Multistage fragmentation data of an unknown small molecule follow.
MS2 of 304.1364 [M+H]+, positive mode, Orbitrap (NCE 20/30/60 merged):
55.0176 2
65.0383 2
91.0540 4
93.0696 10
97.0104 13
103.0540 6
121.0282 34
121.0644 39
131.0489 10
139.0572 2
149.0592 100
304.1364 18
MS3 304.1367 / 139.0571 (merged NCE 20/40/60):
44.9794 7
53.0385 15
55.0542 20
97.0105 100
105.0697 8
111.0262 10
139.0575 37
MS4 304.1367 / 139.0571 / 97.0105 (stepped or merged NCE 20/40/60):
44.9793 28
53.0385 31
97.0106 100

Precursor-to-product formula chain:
C17H22NO2S+, minus C9H11NO2 gives C8H11S+, minus C3H6 gives C5H5S+
1. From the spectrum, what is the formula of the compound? C17H21NO2S
2. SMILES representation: CCOc1ccccc1C(=O)NCC(C)(C)c1ccsc1
